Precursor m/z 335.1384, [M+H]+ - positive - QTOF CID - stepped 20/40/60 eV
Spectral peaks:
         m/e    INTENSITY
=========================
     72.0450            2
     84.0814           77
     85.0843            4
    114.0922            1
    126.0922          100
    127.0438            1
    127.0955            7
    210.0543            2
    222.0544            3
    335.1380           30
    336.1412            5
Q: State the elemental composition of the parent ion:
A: C15H19F4N2O2+
Q: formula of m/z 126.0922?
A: C7H12NO+
Q: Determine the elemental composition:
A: C15H18F4N2O2
Q: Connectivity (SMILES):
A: CC(=O)N1CCC(Nc2cc(F)ccc2OCC(F)(F)F)CC1
